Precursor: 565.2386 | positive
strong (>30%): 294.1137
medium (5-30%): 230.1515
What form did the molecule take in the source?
[2M+Na]+
Best-fit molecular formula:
C13H21NO3S
SMILES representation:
CN(C(=O)CC1CC2CCC1C2)C1CS(=O)(=O)C1
Instrument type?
Bruker timsTOF Pro 2
Collision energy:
40 eV
CCS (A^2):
233.7
